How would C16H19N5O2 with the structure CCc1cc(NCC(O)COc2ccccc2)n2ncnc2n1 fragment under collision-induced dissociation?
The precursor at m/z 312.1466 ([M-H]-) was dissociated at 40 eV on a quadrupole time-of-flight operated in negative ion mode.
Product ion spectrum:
FAINT (0-5%):
83.036; 186.077
MODERATE (5-30%):
120.057; 147.067; 161.083; 162.079
INTENSE (30-100%):
93.035; 188.094
CCS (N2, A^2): 180.6
